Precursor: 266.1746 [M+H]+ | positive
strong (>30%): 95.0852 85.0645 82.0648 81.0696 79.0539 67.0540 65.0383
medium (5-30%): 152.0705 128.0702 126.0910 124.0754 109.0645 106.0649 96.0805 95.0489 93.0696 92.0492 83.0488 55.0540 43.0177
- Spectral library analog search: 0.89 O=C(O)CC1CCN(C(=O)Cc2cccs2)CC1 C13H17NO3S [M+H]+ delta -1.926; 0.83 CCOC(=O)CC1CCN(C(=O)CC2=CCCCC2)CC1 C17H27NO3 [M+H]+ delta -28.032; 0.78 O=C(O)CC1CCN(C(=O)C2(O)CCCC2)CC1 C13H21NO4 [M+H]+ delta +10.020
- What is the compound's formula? C15H23NO3
- What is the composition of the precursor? C15H24NO3+
- Fragment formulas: 85.0645 C5H9O+; 82.0648 C5H8N+; 81.0696 C6H9+
- Instrument: Orbitrap ID-X
- Energy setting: NCE 60%
